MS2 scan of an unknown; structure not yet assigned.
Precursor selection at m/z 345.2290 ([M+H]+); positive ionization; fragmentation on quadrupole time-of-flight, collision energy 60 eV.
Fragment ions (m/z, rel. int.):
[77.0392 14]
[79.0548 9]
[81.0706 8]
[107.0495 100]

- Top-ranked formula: C19H28N4O2
- Detected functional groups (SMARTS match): phenol; alcohol; tertiary amine; benzene ring
- Tentative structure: CCn1c(C)nnc1CN(Cc1cccc(O)c1)C1CCC(O)CC1
